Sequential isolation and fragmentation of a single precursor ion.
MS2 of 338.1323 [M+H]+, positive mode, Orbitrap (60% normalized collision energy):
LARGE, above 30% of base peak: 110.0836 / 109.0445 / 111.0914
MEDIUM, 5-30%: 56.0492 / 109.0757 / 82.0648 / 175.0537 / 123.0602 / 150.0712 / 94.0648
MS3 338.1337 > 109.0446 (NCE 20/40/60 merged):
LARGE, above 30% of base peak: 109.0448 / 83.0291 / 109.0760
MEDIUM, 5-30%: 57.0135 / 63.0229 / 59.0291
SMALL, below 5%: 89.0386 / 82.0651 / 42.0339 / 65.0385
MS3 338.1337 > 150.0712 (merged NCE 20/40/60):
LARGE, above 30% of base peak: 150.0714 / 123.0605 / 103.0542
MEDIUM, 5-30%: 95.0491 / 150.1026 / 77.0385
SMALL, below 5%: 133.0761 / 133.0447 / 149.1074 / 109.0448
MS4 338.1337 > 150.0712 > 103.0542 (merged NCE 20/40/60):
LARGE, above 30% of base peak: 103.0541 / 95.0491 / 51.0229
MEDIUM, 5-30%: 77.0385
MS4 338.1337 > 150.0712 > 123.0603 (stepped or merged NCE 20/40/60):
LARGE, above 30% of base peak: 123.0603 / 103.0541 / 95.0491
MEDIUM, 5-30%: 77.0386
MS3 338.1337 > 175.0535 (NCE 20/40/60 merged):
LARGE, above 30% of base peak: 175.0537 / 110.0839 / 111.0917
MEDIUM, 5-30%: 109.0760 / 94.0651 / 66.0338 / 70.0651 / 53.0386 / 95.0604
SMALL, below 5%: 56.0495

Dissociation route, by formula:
C16H21FN3O2S+ -(C9H15N3O2S)-> C7H6F+
C16H21FN3O2S+ -(C7H12N2O2S)-> C9H9FN+ -(CH2FN)-> C8H7+
C16H21FN3O2S+ -(C7H12N2O2S)-> C9H9FN+ -(CHN)-> C8H8F+
C16H21FN3O2S+ -(C10H10FN)-> C6H11N2O2S+
formula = C16H20FN3O2S
smiles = Cc1nn(C)c(C)c1S(=O)(=O)N(Cc1ccccc1F)C1CC1
